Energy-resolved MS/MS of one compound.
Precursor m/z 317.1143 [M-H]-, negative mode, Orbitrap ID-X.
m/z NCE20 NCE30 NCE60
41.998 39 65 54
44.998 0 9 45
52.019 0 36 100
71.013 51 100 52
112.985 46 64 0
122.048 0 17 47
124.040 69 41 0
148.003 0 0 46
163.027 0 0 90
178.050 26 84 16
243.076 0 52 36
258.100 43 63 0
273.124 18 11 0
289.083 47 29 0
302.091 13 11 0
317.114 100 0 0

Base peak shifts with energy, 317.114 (C16H17N2O5-) first, then 52.019 (C3H2N-) at the top of the ramp.
1. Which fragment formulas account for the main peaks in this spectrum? 302.091 C15H14N2O5-, 289.083 C14H13N2O5-, 273.124 C15H17N2O3-, 258.100 C14H14N2O3-, 243.076 C13H11N2O3-, 178.050 C9H8NO3-, 122.048 C6H6N2O-, 52.019 C3H2N-
2. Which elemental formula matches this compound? C16H18N2O5
3. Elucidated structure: COc1cc(C(=O)Nc2onc3c2CCC3)cc(OC)c1OC
